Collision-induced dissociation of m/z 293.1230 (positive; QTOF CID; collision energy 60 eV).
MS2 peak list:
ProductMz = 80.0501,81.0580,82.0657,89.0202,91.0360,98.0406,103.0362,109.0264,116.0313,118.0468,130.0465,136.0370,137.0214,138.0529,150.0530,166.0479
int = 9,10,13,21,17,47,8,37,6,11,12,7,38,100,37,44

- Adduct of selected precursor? [M+H]+
- Possible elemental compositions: C11H15F3N4O2 (+3.5 ppm), C16H18ClFN2 (+5.0 ppm), C14H14F2N4O (+7.4 ppm); 26 CHNOPSFCl formulas within 10 ppm
- Candidate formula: C11H15F3N4O2
- Give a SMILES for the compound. CCc1nc(CN2CC(C(N)=O)C(C(F)(F)F)C2)no1
